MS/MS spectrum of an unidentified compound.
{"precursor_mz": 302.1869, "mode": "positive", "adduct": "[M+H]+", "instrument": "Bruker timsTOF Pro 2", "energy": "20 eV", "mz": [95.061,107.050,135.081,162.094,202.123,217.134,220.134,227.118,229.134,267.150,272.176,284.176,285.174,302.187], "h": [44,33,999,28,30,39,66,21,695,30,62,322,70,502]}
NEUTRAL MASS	301.1790
PRECURSOR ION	C17H24N3O2+
FRAGMENTS	284.176 C17H22N3O+; 272.176 C16H22N3O+; 220.134 C13H18NO2+; 135.081 C9H11O+; 95.061 C5H7N2+
NEUTRAL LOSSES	H2O (water) to 284.176, CH2O (formaldehyde) to 272.176
FORMULA	C17H23N3O2
RDBE	8
GROUPS	secondary amine; benzene ring; pyrazole
SMILES	CCOc1cccc(CNC2CCOC2c2ccnn2C)c1
